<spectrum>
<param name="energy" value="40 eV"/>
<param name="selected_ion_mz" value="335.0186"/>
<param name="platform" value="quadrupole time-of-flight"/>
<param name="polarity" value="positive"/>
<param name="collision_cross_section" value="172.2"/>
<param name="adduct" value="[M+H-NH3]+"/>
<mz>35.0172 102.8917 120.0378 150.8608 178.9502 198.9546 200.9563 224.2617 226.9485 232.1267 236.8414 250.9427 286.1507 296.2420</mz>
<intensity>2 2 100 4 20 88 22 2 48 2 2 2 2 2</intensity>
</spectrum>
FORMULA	C15H15BrFN3O
SMILES	c1(C=Cc2cc(Br)ccc2F)nc(C2(N)CCCC2)no1
NAME	1-{5-[2-(5-bromo-2-fluorophenyl)ethenyl]-1,2,4-oxadiazol-3-yl}cyclopentan-1-amine
